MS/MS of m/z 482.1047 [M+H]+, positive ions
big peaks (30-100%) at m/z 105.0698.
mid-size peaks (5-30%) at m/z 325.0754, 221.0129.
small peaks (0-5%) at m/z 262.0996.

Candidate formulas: C23H20ClN5O3S (-0.2 ppm), C10H24ClF4N7O4S2 (+3.8 ppm), C17H25Cl2N5O5S (+4.3 ppm); 198 CHNOPSFCl formulas within 5 ppm. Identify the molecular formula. C23H20ClN5O3S. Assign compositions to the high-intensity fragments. 325.0754 C16H13N4O2S+; 221.0129 C8H5N4O2S+; 105.0698 C8H9+. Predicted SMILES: COc1ccc(NC(=O)CSc2nc3nccnc3c(=O)n2Cc2ccc(C)cc2)cc1Cl. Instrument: Orbitrap ID-X. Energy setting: 20% (normalized).
